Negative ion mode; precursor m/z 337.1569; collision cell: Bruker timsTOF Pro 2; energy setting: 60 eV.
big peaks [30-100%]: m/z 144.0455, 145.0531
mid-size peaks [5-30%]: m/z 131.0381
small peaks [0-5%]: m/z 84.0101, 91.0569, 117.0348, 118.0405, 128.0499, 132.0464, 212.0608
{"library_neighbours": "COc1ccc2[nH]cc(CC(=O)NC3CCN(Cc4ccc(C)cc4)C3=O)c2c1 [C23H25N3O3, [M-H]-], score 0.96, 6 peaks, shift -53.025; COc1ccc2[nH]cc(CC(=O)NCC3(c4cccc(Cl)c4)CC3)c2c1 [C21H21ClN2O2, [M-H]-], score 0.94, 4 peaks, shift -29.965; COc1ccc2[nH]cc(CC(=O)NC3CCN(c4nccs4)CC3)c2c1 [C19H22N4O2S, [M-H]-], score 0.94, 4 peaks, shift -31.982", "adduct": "[M-H]-", "candidate_formulas": "C13H22N8OS (+1.3 ppm), C20H22N2O3 (+3.4 ppm), C12H23F5N2O3 (+3.8 ppm), C12H26N4O5S (+5.3 ppm), C14H27ClN2O5 (+9.8 ppm); 45 CHNOPSFCl formulas within 10 ppm", "formula": "C20H22N2O3", "smiles": "COc1ccc2[nH]cc(CC(=O)NCC(O)Cc3ccccc3)c2c1"}
